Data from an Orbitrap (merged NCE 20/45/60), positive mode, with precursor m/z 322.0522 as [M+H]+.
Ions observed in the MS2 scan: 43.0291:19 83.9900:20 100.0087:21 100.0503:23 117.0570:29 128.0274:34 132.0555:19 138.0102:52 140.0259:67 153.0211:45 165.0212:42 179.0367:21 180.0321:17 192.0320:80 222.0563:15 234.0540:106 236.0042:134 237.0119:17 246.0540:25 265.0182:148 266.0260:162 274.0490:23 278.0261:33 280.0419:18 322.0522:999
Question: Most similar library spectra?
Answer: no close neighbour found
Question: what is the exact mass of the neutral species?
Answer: 321.0451
Question: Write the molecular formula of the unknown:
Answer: C13H12ClN5OS
Question: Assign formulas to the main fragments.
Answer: 266.0260 C10H9ClN5S+; 236.0042 C10H7ClN3S+; 234.0540 C10H9ClN5+; 165.0212 C8H6ClN2+; 153.0211 C7H6ClN2+; 140.0259 C7H7ClN+; 138.0102 C7H5ClN+; 128.0274 C4H6N3S+
Question: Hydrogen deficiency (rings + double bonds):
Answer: 10
Question: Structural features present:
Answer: ketone; aniline nitrogen; thioether; benzene ring; aryl chloride
Question: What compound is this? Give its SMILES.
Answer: CC(=O)CSc1nnc2n1N=CN(c1cccc(Cl)c1)C2
